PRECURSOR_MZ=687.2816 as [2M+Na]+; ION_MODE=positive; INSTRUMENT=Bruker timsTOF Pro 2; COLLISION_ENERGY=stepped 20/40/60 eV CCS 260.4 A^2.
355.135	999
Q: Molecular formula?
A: C14H19F3N4O2
Q: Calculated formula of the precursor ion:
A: C28H38F6N8NaO4+
